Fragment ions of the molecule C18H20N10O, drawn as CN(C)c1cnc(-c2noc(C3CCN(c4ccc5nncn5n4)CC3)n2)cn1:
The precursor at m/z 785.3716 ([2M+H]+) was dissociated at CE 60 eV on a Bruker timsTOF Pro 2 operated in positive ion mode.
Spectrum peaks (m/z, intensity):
strong (>30%): 164.0944 [C7H10N5+] 202.1075 [C10H12N5+] 230.1047 [C11H12N5O+] 393.1906 [C18H21N10O+]
medium (5-30%): 148.0636 [C6H6N5+]
weak (<5%): 113.1330
CCS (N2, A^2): 264.2
